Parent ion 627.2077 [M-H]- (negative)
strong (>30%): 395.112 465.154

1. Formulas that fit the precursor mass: C24H46ClFO11S2 (-0.7 ppm), C32H36O13 (-1.0 ppm), C23H35F3N6O9S (+1.8 ppm), C29H37ClN8O2S2 (-3.1 ppm), C27H42ClFO11S (+4.7 ppm); 449 CHNOPSFCl formulas within 5 ppm
2. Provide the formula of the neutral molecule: C32H36O13
3. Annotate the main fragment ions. 465.154 C26H25O8-, 395.112 C22H19O7-
4. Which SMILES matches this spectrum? CC=C1C(OC2OC(CO)C(O)C(O)C2O)OC=C2C(=O)OCCc3ccc(O)c(c3)Oc3ccc(cc3)CCOC(=O)CC21
5. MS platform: Orbitrap ID-X
6. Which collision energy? NCE 20%
